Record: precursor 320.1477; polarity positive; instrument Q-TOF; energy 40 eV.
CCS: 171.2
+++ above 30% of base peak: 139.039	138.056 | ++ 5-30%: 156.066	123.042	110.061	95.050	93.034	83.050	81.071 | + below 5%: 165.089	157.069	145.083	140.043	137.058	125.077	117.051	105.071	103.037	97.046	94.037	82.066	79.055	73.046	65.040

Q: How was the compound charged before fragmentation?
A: [M+H]+
Q: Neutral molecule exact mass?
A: 319.1395
Q: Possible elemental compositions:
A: C12H22ClN5O3 (-2.2 ppm), C15H20F3NO3 (+2.8 ppm), C17H21NO5 (-4.9 ppm); 38 CHNOPSFCl formulas within 10 ppm
Q: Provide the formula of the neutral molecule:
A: C15H20F3NO3
Q: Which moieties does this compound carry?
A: amide, alcohol, furan, trifluoromethyl
Q: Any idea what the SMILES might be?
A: Cc1cc(CO)oc1C(=O)NC1CCCCC1CC(F)(F)F
